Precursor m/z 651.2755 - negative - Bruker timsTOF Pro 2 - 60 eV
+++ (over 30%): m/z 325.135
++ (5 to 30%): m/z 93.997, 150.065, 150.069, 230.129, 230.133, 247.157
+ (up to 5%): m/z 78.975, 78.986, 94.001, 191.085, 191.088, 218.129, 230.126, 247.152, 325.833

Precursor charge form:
[2M-H]-
Formula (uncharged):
C14H22N4O3S
Any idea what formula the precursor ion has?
C28H43N8O6S2-
Molecular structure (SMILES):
C1CC(CNS(C)(=O)=O)CCN1C(=O)c1n[nH]c2c1CCC2
